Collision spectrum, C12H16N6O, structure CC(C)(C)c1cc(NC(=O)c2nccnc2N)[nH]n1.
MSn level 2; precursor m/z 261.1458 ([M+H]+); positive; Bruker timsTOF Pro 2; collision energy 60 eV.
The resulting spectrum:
strong (>30%): 94.040 [C4H4N3+] 67.029 [C3H3N2+]
medium (5-30%): 84.056 [C3H6N3+] 124.087 [C6H10N3+] 125.095 140.119 [C7H14N3+] 110.072 97.064
weak (<5%): 227.102
